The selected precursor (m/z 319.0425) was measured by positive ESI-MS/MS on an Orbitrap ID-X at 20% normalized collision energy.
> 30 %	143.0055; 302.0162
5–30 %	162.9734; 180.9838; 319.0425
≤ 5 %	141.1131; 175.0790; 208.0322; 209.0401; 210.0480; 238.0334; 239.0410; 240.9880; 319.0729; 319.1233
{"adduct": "[M+H]+", "formula": "C11H12ClFN4O2S", "fragments": "302.0162 C11H10ClFN3O2S+; 143.0055 C7H5ClF+", "smiles": "NS(=O)(=O)CCc1cn(Cc2ccc(F)c(Cl)c2)nn1", "name": "2-{1-[(3-chloro-4-fluorophenyl)methyl]-1H-1,2,3-triazol-4-yl}ethane-1-sulfonamide"}
